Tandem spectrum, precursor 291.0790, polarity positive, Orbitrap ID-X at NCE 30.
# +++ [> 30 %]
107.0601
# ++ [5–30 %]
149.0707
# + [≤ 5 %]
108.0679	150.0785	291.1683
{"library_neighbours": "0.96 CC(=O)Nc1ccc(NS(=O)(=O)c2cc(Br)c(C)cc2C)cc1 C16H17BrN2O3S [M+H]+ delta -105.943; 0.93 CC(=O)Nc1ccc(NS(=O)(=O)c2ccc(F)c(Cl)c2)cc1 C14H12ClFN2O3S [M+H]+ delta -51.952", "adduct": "[M+H]+", "neutral_mass": "290.0725", "formula": "C14H14N2O3S", "fragments": "149.0707 C8H9N2O+; 107.0601 C6H7N2+", "smiles": "CC(=O)Nc1ccc(NS(=O)(=O)c2ccccc2)cc1"}
